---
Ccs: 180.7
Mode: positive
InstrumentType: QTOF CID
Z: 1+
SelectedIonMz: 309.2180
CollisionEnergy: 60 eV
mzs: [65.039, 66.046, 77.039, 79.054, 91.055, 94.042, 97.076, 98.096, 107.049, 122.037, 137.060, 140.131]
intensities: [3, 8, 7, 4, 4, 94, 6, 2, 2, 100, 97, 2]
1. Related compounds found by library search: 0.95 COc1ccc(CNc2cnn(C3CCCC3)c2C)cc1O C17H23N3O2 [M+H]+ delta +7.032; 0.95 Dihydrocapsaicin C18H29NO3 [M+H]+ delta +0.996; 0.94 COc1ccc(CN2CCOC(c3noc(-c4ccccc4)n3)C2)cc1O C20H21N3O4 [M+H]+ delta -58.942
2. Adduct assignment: [M+H]+
3. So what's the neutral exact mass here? 308.2100
4. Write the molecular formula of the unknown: C17H28N2O3
5. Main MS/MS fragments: 137.060 C8H9O2+, 122.037 C7H6O2+, 94.042 C6H6O+, 77.039 C6H5+, 66.046 C5H6+
6. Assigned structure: COc1cc(CN2CCN(CC(C)(C)O)CC2C)ccc1O
